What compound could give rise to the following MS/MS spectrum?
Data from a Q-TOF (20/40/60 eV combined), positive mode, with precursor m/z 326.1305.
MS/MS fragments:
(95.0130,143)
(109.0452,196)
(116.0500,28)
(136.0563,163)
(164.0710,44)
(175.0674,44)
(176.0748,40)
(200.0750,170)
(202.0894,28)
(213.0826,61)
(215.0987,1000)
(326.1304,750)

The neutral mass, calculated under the [M+H]+ assumption, is 326.1305 - 1.0073 = 325.1232 Da.
Taking C18H16FN3O2 from the 44 candidates at 10 ppm (+1.7 ppm error, RDBE 12).
Here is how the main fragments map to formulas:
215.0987 C13H12FN2+, loss of C5H5NO2
213.0826 C13H10FN2+, loss of C5H7NO2
200.0750 C12H9FN2+, loss of C6H8NO2
175.0674 C10H8FN2+, loss of C8H9NO2
164.0710 C9H10NO2+, loss of C9H7FN2
109.0452 C7H6F+, loss of C11H11N3O2; fluorobenzyl
95.0130 C5H3O2+, loss of C13H14FN3
Cleaved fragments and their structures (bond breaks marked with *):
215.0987 *CCCC(*)c1nc(-c2ccccc2F)c[nH]1
213.0826 *CCCC(*)c1nc(-c2ccccc2F)c[nH]1
200.0750 *CCC(*)c1nc(-c2ccccc2F)c[nH]1
175.0674 *C(*)c1nc(-c2ccccc2F)c[nH]1
Note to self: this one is O=C(c1ccco1)N1CCCC1c1nc(-c2ccccc2F)c[nH]1, C18H16FN3O2.
